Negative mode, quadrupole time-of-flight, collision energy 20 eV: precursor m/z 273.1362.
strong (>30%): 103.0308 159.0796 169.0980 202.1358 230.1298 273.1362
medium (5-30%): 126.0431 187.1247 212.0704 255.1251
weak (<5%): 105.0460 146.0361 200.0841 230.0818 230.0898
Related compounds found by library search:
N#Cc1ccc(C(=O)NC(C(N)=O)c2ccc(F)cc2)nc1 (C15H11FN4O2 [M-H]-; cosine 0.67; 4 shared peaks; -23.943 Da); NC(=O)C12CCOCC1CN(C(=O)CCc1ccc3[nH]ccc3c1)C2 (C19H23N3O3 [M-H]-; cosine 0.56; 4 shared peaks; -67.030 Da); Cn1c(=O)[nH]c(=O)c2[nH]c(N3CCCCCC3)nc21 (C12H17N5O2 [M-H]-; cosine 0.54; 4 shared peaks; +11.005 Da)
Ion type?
[M-H]-
Candidate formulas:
C6H20ClFN8O (+0.8 ppm), C14H18N4O2 (+1.8 ppm), C13H22O6 (+6.7 ppm); 12 CHNOPSFCl formulas within 10 ppm
Candidate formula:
C14H18N4O2
Interpreted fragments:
255.1251 C14H15N4O-, 230.1298 C13H16N3O-, 202.1358 C12H16N3-, 169.0980 C8H13N2O2-, 103.0308 C6H3N2-
Structure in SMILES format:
CCC(NC(=O)c1ccc(C#N)cn1)(C(N)=O)C(C)C
